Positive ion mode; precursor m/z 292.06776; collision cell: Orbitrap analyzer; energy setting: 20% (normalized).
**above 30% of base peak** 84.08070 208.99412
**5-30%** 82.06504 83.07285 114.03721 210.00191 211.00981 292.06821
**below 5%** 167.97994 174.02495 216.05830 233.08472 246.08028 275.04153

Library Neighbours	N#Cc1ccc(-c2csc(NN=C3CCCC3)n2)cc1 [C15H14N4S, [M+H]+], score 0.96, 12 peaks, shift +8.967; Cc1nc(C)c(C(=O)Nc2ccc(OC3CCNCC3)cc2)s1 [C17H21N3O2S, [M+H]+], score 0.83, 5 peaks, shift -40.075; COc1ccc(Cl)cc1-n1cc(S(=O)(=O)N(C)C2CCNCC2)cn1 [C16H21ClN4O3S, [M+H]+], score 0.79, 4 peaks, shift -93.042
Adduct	[M+H]+
Formula	C14H14ClN3S
Precursor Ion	C14H15ClN3S+
Class	Thiazoles
Smiles	Clc1ccc(-c2csc(NN=C3CCCC3)n2)cc1
Name	CPTH2
